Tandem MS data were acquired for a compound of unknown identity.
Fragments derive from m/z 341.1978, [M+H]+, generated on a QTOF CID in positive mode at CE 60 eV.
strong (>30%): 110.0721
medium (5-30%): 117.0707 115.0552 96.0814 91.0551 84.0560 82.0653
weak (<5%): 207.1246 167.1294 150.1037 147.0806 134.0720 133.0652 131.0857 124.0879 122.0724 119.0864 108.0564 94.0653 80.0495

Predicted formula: C19H24N4O2. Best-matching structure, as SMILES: Cn1cnnc1C1CCN(C(=O)COc2ccc3c(c2)CCC3)CC1. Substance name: 2-(2,3-dihydro-1H-inden-5-yloxy)-1-[4-(4-methyl-4H-1,2,4-triazol-3-yl)piperidin-1-yl]ethan-1-one.
